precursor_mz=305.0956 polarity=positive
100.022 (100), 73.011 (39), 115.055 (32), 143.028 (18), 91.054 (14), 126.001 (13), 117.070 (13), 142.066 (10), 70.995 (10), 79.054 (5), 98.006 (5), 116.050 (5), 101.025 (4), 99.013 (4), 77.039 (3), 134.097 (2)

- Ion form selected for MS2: [M+H]+
- Monoisotopic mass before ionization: 304.0882
- Anyone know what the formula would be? C15H16N2O3S
- What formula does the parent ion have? C15H17N2O3S+
- Peaks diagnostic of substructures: 77.039 = phenyl
- Translate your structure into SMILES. CCC(NC(=O)c1scnc1C)(C(=O)O)c1ccccc1
- Instrument: Bruker timsTOF Pro 2
- CE: 60 eV
- Collision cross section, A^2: 172.0
